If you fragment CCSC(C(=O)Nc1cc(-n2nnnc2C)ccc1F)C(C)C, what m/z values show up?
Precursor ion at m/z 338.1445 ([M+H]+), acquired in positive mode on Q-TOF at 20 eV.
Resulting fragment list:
# 5-30%
119.070 / 164.062 / 192.057 / 295.128
# 30-100%
117.074 [C6H13S+] / 166.078 / 338.145 [C15H21FN5OS+]
